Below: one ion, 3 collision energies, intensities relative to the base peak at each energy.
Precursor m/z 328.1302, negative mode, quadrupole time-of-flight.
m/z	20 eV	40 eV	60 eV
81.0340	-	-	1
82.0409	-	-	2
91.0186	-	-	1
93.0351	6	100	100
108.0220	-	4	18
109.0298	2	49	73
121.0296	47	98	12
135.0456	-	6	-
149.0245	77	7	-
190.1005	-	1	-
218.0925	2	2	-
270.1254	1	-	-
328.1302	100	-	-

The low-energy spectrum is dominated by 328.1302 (C17H18N3O4-), the high-energy spectrum by 93.0351 (C6H5O-).
Question: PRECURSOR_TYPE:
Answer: [M-H]-
Question: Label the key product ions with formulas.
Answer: 149.0245 C8H5O3-, 121.0296 C7H5O2-, 109.0298 C6H5O2-, 108.0220 C4H2N3O-, 93.0351 C6H5O-
Question: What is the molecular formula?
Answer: C17H19N3O4
Question: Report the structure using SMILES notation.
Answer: O=C(Nc1ccnn1CC1CCOC1)C1COc2ccccc2O1
